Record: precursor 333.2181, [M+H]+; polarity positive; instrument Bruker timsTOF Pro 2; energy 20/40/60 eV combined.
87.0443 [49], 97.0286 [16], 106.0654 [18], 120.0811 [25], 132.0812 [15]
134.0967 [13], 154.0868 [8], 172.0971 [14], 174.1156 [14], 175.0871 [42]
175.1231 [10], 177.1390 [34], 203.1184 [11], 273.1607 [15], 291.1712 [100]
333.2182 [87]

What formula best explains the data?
C19H28N2O3
Annotated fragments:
291.1712 C16H23N2O3+; 175.0871 C10H11N2O+; 87.0443 C4H7O2+
What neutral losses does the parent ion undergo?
C3H6 (propene) to 291.1712
Functional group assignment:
amide; aniline nitrogen; benzene ring
Identified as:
1-phenyl-4-[3-(propan-2-yloxy)oxolane-3-carbonyl]-1,4-diazepane
Write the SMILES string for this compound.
CC(C)OC1(C(=O)N2CCCN(c3ccccc3)CC2)CCOC1
